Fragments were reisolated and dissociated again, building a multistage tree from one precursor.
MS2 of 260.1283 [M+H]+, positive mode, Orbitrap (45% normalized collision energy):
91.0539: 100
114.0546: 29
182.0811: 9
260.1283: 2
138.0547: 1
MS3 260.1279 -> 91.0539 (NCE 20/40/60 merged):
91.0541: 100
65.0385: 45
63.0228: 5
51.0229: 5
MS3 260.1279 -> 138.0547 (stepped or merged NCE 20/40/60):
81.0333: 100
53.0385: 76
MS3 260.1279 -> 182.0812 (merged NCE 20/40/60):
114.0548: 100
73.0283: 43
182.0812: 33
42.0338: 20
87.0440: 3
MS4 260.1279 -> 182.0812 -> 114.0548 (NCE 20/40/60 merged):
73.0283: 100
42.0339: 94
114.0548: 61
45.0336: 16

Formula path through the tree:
C15H18NO3+ -(C8H11NO3)-> C7H7+
C15H18NO3+ -(C8H10O)-> C7H8NO2+
C15H18NO3+ -(C6H6)-> C9H12NO3+ -(C4H4O)-> C5H8NO2+
Elemental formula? C15H17NO3. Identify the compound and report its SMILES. O=C1N(Cc2ccccc2)CC2(OCCO2)C12CC2.
